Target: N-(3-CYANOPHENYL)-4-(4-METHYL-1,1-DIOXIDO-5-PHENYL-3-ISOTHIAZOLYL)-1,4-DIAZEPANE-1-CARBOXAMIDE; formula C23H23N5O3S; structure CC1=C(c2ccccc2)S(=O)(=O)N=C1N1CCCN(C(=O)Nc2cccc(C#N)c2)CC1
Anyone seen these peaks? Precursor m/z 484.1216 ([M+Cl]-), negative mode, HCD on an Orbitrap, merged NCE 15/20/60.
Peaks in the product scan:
up to 5%: 142.0657, 183.0919, 484.1230 | 5 to 30%: 61.9877, 170.0844, 171.0921, 221.0385 [C10H9N2O2S-], 222.0220, 234.0463, 247.0546 [C12H11N2O2S-] | over 30%: 304.1118 [C15H18N3O2S-], 448.1442 [C23H22N5O3S-]
